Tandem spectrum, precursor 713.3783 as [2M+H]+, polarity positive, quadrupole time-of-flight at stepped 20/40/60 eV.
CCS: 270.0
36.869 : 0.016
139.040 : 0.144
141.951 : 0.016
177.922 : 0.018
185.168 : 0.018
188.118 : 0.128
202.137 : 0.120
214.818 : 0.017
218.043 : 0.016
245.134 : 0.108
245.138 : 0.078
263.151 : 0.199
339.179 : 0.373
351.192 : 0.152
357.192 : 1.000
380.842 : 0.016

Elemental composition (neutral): C19H24N4O3. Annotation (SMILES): Cc1oc(C(=O)N2CC(c3nc(C4CC4)n[nH]3)C(C3CC3)C2)cc1CO.
